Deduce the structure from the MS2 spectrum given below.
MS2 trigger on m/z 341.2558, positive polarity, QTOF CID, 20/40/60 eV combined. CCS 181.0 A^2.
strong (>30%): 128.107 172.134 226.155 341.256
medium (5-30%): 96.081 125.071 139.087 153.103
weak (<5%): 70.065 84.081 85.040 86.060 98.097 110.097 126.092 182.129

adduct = [M+H]+
neutral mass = 340.2474
precursor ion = C17H33N4O3+
fragments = 226.155 C11H20N3O2+; 172.134 C9H18NO2+; 153.103 C8H13N2O+; 139.087 C7H11N2O+; 128.107 C7H14NO+
formula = C17H32N4O3
rdbe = 4
groups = alcohol, tertiary amine, urea, piperidine, morpholine
name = 1-{1-[3-(2,6-dimethylmorpholin-4-yl)-2-hydroxypropyl]piperidin-4-yl}imidazolidin-2-one
smiles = CC1CN(CC(O)CN2CCC(N3CCNC3=O)CC2)CC(C)O1
